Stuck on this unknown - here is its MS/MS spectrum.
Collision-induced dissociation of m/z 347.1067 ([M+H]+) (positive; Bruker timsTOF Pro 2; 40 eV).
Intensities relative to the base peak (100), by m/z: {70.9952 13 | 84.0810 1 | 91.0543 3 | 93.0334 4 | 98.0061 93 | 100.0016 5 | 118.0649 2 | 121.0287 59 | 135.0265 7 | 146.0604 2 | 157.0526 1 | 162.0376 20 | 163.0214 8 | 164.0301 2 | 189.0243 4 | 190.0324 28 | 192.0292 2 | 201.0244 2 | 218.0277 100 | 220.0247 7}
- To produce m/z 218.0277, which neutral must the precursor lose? C6H11NO2
- Which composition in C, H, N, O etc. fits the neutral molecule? C17H18N2O4S
- Sum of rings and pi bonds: 10
- Functional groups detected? carboxylic acid; amide; benzene ring; pyrrolidine; thiazole
- SMILES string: CC1(C(=O)O)CCN(C(=O)c2cccc(OCc3cscn3)c2)C1
